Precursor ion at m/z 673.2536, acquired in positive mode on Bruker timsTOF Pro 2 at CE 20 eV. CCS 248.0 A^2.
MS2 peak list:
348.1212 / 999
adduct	[2M+Na]+
formula	C19H19NO4
fragments	348.1212 C19H19NNaO4+
